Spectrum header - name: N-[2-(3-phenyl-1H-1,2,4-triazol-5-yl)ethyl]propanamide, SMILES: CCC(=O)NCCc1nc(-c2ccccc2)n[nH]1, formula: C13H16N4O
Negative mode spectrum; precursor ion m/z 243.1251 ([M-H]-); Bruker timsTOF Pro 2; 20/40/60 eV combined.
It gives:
# Ion m/z,rel. int. (%),label
115.0432,16,
157.0646,9,
158.0726,65,C9H8N3-
187.0989,100,C10H11N4-
243.1257,42,C13H15N4O-
